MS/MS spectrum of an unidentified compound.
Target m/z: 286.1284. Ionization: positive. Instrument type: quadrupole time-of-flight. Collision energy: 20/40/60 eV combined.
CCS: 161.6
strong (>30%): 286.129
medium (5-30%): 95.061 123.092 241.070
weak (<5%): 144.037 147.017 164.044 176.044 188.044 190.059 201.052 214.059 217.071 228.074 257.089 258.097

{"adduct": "[M+H]+", "formula": "C12H14F3N5", "smiles": "CCn1nc(C)c(Nc2nccc(C(F)(F)F)n2)c1C"}
